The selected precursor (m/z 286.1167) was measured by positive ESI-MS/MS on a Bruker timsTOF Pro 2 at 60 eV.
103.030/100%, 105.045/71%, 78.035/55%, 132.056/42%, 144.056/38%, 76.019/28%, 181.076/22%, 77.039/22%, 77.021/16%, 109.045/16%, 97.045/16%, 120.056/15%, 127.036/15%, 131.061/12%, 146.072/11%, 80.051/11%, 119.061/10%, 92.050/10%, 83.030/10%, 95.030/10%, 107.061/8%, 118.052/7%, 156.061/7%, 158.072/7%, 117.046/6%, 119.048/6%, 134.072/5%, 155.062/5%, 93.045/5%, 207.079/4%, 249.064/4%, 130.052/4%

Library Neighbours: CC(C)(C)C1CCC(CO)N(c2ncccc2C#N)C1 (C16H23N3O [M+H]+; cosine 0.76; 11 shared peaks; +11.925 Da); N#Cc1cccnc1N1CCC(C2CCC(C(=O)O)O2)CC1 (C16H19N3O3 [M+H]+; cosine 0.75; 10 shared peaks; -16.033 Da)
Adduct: [M+H]+
Candidate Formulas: C13H14F3N3O (+1.8 ppm), C13H17F2N3S (-6.0 ppm), C10H15N5O5 (+7.4 ppm); 29 CHNOPSFCl formulas within 10 ppm
Formula: C13H14F3N3O
Fragments: 181.076 C12H9N2+; 132.056 C7H6N3+; 120.056 C6H6N3+; 105.045 C6H5N2+; 77.021 C3H3F2+
Smiles: N#Cc1cccnc1N1CCCC(O)(C(F)(F)F)CC1
